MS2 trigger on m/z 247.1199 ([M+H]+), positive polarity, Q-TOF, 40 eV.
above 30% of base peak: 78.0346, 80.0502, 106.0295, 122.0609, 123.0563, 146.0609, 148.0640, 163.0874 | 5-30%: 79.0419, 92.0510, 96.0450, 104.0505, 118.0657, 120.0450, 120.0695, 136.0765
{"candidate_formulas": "C12H14N4O2 (+3.9 ppm), C6H16F2N4O4 (-5.4 ppm), C12H22OS2 (+5.8 ppm); 12 CHNOPSFCl formulas within 10 ppm", "formula": "C12H14N4O2", "precursor_ion": "C12H15N4O2+", "groups": "amide; pyridine", "smiles": "c1cncc(C(=O)NC(C)(C)c2noc(C)n2)c1"}
